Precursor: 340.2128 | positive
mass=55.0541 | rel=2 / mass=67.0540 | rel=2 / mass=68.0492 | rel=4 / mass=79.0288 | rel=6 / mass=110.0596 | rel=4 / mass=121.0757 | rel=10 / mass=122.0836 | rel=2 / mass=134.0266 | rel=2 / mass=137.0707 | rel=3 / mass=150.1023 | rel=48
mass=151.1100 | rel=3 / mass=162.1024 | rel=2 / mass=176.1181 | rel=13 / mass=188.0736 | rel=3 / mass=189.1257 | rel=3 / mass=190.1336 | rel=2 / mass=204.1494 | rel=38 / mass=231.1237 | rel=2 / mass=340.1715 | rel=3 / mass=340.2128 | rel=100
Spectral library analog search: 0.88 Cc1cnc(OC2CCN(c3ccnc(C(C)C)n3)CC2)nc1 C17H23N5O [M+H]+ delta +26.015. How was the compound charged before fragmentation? [M+H]+. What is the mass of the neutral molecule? 339.2059. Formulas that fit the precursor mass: C11H29N7O3S (+0.8 ppm), C19H25N5O (-1.1 ppm), C11H27ClFN9 (-2.0 ppm), C16H31F2NO2S (+3.4 ppm); 10 CHNOPSFCl formulas within 5 ppm. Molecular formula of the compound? C19H25N5O. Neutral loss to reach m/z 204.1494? C7H8N2O. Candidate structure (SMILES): CC(C)c1nccc(N2CCC(COc3ccc(C4CC4)nn3)C2)n1. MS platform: Orbitrap ID-X. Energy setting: NCE 20/45/60 merged.
